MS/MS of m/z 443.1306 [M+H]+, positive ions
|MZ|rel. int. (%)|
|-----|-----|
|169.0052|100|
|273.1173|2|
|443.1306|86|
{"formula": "C22H23ClN4O2S", "groups": "amide, methoxy, benzene ring, pyridine, piperazine, thiazole, aryl chloride", "smiles": "COc1cc(Cl)ccc1C(=O)N1CCN(c2ccc(-c3nc(C)c(C)s3)cn2)CC1", "instrument": "Orbitrap ID-X", "collision_energy": "NCE 20%"}
